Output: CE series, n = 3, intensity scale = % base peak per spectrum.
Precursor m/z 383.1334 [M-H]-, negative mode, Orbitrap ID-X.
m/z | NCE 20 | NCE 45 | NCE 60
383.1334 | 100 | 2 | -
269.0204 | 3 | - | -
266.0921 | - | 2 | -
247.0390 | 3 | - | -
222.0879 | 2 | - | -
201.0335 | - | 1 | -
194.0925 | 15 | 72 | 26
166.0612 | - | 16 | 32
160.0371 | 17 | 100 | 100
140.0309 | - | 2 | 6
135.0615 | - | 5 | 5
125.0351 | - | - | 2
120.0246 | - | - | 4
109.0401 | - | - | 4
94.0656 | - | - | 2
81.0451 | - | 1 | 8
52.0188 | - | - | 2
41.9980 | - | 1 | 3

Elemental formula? C17H19F3N4O3. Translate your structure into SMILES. CN1C(=O)NC2(CCN(CC(=O)Nc3ccccc3C(F)(F)F)CC2)C1=O.
